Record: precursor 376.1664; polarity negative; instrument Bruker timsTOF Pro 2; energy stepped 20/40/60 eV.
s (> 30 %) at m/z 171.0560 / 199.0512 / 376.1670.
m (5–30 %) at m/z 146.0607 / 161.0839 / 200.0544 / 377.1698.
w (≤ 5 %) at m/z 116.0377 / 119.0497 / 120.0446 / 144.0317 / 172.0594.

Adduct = [M-H]-
Formula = C22H23N3O3
Precursor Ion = C22H22N3O3-
Rdbe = 13
Smiles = N(CC=C)(Cc1ccc(OC)cc1)C(=O)CCc1nc2ccccc2c(=O)[nH]1
